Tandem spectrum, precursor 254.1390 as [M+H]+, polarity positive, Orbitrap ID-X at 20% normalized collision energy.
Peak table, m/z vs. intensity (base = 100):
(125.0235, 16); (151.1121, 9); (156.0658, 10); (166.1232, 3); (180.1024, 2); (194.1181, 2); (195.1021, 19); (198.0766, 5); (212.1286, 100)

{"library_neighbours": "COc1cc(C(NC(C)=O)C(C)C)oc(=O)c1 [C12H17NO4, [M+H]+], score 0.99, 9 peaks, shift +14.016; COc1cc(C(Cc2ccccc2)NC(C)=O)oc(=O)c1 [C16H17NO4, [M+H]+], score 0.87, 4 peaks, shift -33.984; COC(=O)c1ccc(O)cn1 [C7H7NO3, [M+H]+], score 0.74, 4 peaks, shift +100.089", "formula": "C13H19NO4", "fragments": "212.1286 C11H18NO3+, 198.0766 C9H12NO4+, 195.1021 C11H15O3+, 166.1232 C10H16NO+, 156.0658 C7H10NO3+, 151.1121 C10H15O+, 125.0235 C6H5O3+", "neutral_losses": "C2H2O (ketene) to 212.1286", "class": "Pyranones and derivatives", "np_class": "Polyketides / Cyclic polyketides", "groups": "amide, methoxy", "smiles": "o1c(C(NC(C)=O)C(C)CC)cc(OC)cc1=O", "name": "Campyrone A", "reported_from": "Aspergillus niger"}
